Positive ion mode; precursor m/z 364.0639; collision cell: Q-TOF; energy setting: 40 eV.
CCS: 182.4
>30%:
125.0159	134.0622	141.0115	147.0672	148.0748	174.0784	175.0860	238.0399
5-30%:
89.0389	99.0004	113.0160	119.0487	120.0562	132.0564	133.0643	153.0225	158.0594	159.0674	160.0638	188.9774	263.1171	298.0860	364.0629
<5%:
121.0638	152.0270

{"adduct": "[M+H]+", "formula": "C15H14ClN5O2S", "smiles": "Cn1cc(-c2ccnc(NS(=O)(=O)c3ccc(C)cc3Cl)n2)cn1"}
